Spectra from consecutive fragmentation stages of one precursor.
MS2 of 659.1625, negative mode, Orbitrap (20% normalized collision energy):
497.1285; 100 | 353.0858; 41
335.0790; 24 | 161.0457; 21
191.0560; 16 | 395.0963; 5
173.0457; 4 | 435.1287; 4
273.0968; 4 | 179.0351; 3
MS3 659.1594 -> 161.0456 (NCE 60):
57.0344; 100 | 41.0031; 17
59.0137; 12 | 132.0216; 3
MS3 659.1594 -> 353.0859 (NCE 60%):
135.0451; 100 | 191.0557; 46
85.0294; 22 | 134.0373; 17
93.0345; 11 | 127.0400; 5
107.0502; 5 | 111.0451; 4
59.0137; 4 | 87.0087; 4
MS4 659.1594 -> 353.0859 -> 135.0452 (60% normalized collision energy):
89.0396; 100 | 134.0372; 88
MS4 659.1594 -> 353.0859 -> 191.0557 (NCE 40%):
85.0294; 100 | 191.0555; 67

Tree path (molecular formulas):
C31H31O16- -(C25H22O11)-> C6H9O5-
C31H31O16- -(C15H14O7)-> C16H17O9- -(C8H10O7)-> C8H7O2-
Adduct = [M-H]-
Formula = C31H32O16
Class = Carboxylic acids and derivatives / Pentacarboxylic acids and derivatives
Smiles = CC(O)(CC(=O)O)CC(=O)OC1C(OC(=O)C=Cc2ccc(O)c(O)c2)CC(O)(C(=O)O)CC1OC(=O)C=Cc1ccc(O)c(O)c1
Name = 4-O-(4-Carboxy-3-hydroxy-3-methylbutanoyl)-3,5-di-O-caffeoylquinic acid
